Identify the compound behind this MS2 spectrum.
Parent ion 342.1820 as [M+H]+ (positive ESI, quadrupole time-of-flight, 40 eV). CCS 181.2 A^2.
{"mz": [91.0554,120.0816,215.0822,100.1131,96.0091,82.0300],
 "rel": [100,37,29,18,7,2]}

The [M+H]+ assignment implies a neutral mass of 342.1820 - 1.0073 = 341.1747 Da.
Neutral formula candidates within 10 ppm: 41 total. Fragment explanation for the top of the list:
C16H24FN3O4 -1.1 ppm, 100%
C19H23N3O3 +2.3 ppm, 100%
C17H28NO4P -2.6 ppm, 100%
C18H28ClNO3 -3.1 ppm, 100%
Tied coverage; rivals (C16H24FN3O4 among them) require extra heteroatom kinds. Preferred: C19H23N3O3, +2.3 ppm, RDBE 10.
Product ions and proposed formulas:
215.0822 C12H11N2O2+, loss of C7H13NO
120.0816 C8H10N+, loss of C11H14N2O3
100.1131 C6H14N+, loss of C13H10N2O3
96.0091 C4H2NO2+, loss of C15H22N2O
91.0554 C7H7+, loss of C12H17N3O3; benzyl/tropylium
Candidate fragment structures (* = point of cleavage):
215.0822 *Cn1c(=O)ccn(Cc2ccccc2)c1=O
100.1131 *N1CCC(C)CC1
91.0554 *Cc1ccccc1
These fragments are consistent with 1-benzyl-3-[2-(4-methylpiperidin-1-yl)-2-oxoethyl]-1,2,3,4-tetrahydropyrimidine-2,4-dione, C19H23N3O3 (CC1CCN(C(=O)Cn2c(=O)ccn(Cc3ccccc3)c2=O)CC1).
